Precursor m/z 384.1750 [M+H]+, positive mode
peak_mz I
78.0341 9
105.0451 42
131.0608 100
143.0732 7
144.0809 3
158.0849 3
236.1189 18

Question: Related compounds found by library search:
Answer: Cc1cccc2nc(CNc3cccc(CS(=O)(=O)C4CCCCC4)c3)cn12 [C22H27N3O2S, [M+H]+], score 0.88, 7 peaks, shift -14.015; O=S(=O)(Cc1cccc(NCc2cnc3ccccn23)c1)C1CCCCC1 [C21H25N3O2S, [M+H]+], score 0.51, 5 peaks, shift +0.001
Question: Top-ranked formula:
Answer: C21H25N3O2S
Question: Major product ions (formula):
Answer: 236.1189 C15H14N3+; 131.0608 C8H7N2+
Question: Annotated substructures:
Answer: sulfone, aniline nitrogen, benzene ring, pyridine, imidazole
Question: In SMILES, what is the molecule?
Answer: O=S(=O)(Cc1cccc(NCc2cn3ccccc3n2)c1)C1CCCCC1
Question: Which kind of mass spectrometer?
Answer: Bruker timsTOF Pro 2
Question: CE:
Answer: 60 eV
Question: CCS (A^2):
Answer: 188.8
